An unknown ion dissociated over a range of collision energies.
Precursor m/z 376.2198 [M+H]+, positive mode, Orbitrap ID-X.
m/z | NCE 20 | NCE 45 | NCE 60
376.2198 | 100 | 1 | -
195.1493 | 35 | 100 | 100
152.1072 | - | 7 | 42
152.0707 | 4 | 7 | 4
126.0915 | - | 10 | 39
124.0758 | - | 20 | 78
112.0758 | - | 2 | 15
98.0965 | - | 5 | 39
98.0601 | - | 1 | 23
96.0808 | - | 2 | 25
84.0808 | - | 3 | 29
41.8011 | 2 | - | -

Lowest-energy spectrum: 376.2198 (C18H29F3N3O2+) on top. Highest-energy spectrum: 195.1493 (C11H19N2O+) on top.
- Which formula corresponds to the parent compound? C18H28F3N3O2
- Proposed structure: C1(CNC(=O)C2CCCN(CC(=O)N3CCCC(C(F)(F)F)C3)C2)CC1
